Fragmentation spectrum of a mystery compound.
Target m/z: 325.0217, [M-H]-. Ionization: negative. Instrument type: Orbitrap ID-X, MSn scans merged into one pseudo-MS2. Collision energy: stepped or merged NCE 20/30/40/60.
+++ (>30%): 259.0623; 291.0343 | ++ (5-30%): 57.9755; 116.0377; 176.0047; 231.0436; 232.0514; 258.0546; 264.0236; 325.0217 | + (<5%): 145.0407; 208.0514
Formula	C15H10N4OS2
Smiles	O=c1nc(SCc2cccc3nsnc23)[nH]c2ccccc12
